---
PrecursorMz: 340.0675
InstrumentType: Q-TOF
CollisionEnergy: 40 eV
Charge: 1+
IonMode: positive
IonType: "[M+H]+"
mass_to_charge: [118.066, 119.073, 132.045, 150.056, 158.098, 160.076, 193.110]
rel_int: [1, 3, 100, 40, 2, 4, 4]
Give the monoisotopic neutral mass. 339.0599
Give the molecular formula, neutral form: C15H17NO4S2
Compound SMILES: CCCCN(c1ccccc1C(=O)O)S(=O)(=O)c1ccsc1
